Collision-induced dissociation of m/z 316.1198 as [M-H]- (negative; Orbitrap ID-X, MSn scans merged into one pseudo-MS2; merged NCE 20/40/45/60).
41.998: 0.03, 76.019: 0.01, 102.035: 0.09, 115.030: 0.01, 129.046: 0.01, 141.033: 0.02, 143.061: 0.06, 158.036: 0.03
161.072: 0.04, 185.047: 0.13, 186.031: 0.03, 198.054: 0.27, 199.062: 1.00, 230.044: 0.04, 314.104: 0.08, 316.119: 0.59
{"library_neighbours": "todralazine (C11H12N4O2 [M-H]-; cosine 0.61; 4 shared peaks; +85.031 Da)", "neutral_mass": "317.1277", "formula": "C18H15N5O", "diagnostic_ions": "41.998 = cyanate", "smiles": "O=C1NNc2nc(CN3Cc4ccccc4C3)nc3cccc1c23"}
